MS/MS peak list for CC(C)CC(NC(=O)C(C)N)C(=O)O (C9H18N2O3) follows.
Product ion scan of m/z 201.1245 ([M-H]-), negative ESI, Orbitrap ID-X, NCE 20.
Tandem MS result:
-----
87.056 -> 6
130.087 -> 22
140.108 -> 2
157.134 -> 49
201.124 -> 100
-----
